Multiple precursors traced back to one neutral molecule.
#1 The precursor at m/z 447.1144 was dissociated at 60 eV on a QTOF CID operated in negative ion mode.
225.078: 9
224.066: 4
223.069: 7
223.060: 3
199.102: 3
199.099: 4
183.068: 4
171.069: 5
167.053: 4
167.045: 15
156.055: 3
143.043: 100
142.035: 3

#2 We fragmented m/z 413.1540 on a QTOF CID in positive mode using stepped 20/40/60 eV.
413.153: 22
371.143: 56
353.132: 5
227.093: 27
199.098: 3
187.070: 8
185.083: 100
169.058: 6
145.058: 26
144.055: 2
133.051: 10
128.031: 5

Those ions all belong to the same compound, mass 412.1450 from 447.1144 as [M+Cl]-, 412.1467 from 413.1540 as [M+H]+.
formula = C20H18F2N6O2
fragments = from the [M+H]+ precursor, 371.143 C18H17F2N6O+, 227.093 C12H11N4O+, 185.083 C10H9N4+, 169.058 C8H7F2N2+, 145.058 C6H7F2N2+
smiles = CC(=O)Nc1cc(F)c(F)cc1NC(=O)CCc1c(C)nc2c(C#N)cnn2c1C
name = 3-{3-cyano-5,7-dimethylpyrazolo[1,5-a]pyrimidin-6-yl}-N-(2-acetamido-4,5-difluorophenyl)propanamide
